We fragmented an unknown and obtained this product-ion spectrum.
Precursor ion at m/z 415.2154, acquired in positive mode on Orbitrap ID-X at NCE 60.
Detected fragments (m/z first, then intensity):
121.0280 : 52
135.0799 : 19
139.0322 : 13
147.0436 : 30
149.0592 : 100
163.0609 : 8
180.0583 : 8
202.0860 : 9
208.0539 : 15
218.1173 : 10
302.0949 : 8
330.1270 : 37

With [M+H]+ as the ion type, we get M = 415.2154 - 1.0073 = 414.2081.
Mass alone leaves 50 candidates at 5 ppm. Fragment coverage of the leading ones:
C20H32FN2O4P -0.6 ppm, 97%
C19H28F2N4O4 +0.6 ppm, 96%
C14H26N10O5 -1.5 ppm, 96%
C22H30N4O2S -2.0 ppm, 100%
Fragment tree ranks C22H30N4O2S first (-2.0 ppm, RDBE 10).
Major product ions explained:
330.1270 C17H20N3O2S+, loss of piperidine (C5H11N)
208.0539 C9H10N3OS+, loss of C13H21NO
149.0592 C9H9O2+, loss of C13H22N4S
147.0436 C9H7O2+, loss of C13H24N4S
121.0280 C7H5O2+, loss of C15H26N4S
Matched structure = 1-(4-ETHOXYBENZOYL)-4-{4-[(PIPERIDIN-1-YL)METHYL]-1,3-THIAZOL-2-YL}PIPERAZINE, C22H30N4O2S, CCOc1ccc(C(=O)N2CCN(c3nc(CN4CCCCC4)cs3)CC2)cc1
